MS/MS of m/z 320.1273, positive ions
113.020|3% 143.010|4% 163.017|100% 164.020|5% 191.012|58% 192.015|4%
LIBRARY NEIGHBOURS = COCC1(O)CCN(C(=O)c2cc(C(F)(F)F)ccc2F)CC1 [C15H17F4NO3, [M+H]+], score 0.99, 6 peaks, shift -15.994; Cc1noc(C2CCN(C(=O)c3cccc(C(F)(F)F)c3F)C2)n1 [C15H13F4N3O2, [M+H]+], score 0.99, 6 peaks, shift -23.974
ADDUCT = [M+H]+
FORMULA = C15H17F4NO2
PRECURSOR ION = C15H18F4NO2+
SMILES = CC(O)C1CCN(C(=O)c2cccc(C(F)(F)F)c2F)CC1
INSTRUMENT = Bruker timsTOF Pro 2
COLLISION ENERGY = 60 eV
CCS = 168.3
